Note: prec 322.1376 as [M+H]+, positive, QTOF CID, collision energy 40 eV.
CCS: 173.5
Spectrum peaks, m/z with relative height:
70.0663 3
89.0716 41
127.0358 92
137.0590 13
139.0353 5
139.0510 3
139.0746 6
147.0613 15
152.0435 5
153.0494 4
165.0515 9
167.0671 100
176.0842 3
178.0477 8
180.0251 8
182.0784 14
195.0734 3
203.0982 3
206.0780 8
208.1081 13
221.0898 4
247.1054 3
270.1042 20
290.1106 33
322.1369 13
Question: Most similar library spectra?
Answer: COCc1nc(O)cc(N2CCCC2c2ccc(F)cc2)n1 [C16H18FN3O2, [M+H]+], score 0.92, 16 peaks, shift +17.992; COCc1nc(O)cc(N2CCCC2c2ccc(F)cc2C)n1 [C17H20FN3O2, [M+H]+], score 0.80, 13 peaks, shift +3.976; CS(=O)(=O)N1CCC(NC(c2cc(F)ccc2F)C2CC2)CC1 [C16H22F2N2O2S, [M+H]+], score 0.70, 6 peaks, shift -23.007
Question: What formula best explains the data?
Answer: C16H17F2N3O2
Question: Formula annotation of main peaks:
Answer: 290.1106 C15H14F2N3O+, 270.1042 C15H13FN3O+, 182.0784 C10H10F2N+, 167.0671 C10H9F2+, 127.0358 C7H5F2+
Question: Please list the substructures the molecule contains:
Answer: methoxy, benzene ring, pyrrolidine, pyrimidine, aryl fluoride
Question: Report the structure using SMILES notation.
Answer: COCc1nc(O)cc(N2CCCC2c2ccc(F)cc2F)n1
